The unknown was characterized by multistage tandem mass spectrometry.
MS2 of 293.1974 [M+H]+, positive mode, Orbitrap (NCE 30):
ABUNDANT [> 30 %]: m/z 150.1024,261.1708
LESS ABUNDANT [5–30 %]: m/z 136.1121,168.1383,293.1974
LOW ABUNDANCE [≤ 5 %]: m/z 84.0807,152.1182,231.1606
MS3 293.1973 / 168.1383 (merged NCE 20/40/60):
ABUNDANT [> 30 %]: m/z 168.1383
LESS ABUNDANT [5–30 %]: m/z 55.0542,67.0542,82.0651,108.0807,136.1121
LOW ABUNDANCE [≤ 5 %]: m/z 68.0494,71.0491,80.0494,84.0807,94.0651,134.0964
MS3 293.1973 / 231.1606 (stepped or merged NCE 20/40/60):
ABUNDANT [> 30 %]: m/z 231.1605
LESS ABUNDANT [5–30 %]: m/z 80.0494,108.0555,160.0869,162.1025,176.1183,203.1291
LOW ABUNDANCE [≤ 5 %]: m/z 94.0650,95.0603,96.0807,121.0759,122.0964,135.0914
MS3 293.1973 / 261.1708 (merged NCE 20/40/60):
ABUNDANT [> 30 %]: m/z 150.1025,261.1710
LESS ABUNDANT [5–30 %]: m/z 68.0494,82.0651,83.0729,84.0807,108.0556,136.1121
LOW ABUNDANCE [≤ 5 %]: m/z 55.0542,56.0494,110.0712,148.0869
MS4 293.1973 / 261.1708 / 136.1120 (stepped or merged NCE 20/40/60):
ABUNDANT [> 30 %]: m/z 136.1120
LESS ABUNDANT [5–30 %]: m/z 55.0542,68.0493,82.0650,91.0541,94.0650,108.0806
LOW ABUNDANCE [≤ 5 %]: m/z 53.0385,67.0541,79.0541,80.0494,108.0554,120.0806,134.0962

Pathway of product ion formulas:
C15H25N4O2+, minus C5H7N3O gives C10H18NO+
C15H25N4O2+, minus C2H6O2 gives C13H19N4+
C15H25N4O2+, minus CH4O gives C14H21N4O+, minus C5H7N3O gives C9H14N+
{"formula": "C15H24N4O2", "smiles": "COC1CCCN(C2CCCN(c3cnn(C)c3)C2=O)C1"}
